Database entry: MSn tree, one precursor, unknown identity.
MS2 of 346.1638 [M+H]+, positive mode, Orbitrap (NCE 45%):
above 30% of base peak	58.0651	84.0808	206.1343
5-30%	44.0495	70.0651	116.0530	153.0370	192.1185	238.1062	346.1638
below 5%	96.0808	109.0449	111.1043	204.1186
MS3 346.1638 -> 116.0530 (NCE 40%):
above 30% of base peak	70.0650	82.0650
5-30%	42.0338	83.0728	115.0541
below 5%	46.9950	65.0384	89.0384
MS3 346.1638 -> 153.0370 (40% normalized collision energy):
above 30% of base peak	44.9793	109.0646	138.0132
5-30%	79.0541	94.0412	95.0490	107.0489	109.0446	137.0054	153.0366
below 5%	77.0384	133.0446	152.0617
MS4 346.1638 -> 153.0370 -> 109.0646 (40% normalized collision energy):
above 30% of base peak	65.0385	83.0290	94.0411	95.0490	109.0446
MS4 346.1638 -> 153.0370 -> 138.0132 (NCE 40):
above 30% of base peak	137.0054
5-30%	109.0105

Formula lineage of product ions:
C20H25FNOS+ -(C15H15FO)-> C5H10NS+
C20H25FNOS+ -(C12H16FN)-> C8H9OS+ -(CS)-> C7H9O+
C20H25FNOS+ -(C12H16FN)-> C8H9OS+ -(CH3)-> C7H6OS+
- Neutral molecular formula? C20H24FNOS
- Which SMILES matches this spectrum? COc1ccc(SCC2CN(C)CCC2c2ccc(F)cc2)cc1
- Common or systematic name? 4-({[4-(4-fluorophenyl)-1-methyl-3-piperidinyl]methyl}sulfanyl)phenyl methyl ether
